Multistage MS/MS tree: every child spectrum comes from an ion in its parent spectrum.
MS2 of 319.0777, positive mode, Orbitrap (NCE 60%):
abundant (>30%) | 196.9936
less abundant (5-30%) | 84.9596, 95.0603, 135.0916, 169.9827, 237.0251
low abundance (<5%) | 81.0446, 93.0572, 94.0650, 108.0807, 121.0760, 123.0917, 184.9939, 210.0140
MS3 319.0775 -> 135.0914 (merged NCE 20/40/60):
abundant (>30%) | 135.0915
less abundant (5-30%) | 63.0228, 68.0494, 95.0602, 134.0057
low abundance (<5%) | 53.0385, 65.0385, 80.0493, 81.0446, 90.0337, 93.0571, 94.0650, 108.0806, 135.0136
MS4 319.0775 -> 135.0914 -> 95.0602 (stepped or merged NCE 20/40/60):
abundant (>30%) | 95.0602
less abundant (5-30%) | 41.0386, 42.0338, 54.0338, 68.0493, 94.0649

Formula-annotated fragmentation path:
C15H16ClN4S+ -(C7H5ClN2S)-> C8H11N2+ -(C3H4)-> C5H7N2+
{"adduct": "[M+H]+", "formula": "C15H15ClN4S", "smiles": "Cc1cnn(CC2CN(c3nc4c(Cl)cccc4s3)C2)c1"}
